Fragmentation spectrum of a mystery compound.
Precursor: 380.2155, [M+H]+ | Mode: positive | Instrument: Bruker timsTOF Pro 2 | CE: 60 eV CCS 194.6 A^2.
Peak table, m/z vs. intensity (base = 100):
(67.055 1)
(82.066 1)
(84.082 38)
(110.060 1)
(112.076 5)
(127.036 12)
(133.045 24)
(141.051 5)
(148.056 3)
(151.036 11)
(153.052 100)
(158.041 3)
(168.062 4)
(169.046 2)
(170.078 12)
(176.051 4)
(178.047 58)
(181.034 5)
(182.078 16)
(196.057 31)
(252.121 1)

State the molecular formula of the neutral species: C20H27F2N3O2. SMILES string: CC(C)CNC(=O)N1CCCC(C(=O)N2CCc3c(F)cc(F)cc3C2)C1. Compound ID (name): 3-(5,7-difluoro-1,2,3,4-tetrahydroisoquinoline-2-carbonyl)-N-(2-methylpropyl)piperidine-1-carboxamide.
